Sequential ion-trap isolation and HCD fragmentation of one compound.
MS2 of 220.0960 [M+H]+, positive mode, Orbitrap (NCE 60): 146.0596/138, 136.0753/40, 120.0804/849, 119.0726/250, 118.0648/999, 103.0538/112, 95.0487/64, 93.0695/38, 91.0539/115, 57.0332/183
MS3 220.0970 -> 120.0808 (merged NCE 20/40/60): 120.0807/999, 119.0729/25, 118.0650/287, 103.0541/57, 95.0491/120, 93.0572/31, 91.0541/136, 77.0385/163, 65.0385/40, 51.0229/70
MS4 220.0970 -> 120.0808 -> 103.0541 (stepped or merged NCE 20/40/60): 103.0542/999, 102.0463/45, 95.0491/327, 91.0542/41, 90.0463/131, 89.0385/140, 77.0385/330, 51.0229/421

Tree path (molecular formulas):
C12H14NO3+ -(C4H4O3)-> C8H10N+ -(H3N)-> C8H7+
{"formula": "C12H13NO3", "smiles": "CCC(=O)N1CCc2cc(C(=O)O)ccc21"}
